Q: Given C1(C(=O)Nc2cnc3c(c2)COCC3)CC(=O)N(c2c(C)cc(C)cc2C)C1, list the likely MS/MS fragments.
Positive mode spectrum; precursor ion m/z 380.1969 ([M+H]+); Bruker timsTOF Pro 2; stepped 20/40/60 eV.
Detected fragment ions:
m/e | 380.1983 | 362.1867 | 233.0929 | 205.0982 | 203.0826 | 175.0874 | 151.0874 | 148.1131 | 119.0865
Rel. Int. | 100 | 4 | 29 | 44 | 6 | 11 | 4 | 40 | 7
ion | C22H26N3O3+ | C22H24N3O2+ | C12H13N2O3+ | C11H13N2O2+ | C11H11N2O2+ | C10H11N2O+ | C8H11N2O+ | C10H14N+ | C9H11+
CCS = 200.5
